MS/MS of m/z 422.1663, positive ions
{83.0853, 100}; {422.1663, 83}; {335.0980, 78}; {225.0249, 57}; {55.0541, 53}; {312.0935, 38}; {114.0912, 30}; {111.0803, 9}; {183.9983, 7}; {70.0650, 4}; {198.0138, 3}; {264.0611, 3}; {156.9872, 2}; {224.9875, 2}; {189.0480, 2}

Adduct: [M+H]+
Neutral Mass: 421.1591
Candidate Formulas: C21H28ClN3O2S (-0.1 ppm), C20H28N3O3PS (+0.3 ppm), C19H30ClFNO4P (+1.2 ppm), C13H23F4N5O6 (+1.4 ppm), C17H26F2N3O5P (+2.9 ppm); 80 CHNOPSFCl formulas within 5 ppm
Formula: C21H28ClN3O2S
Precursor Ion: C21H29ClN3O2S+
Fragments: 335.0980 C17H20ClN2OS+, 312.0935 C14H19ClN3OS+, 225.0249 C10H10ClN2S+, 83.0853 C6H11+, 55.0541 C4H7+
Rdbe: 9
Smiles: Cc1c(Cl)ccc2sc(N(CCN3CCOCC3)C(=O)C3CCCCC3)nc12
Instrument: Orbitrap ID-X, MSn scans merged into one pseudo-MS2
Collision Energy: NCE 20/30/40/60 merged
